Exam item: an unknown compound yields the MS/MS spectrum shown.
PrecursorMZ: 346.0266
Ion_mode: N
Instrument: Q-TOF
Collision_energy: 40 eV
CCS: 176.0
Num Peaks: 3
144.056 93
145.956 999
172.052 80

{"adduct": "[M-H]-", "formula": "C15H11Cl2N5O", "smiles": "O=C(NCc1cccc(-n2cncn2)c1)c1c(Cl)cncc1Cl"}
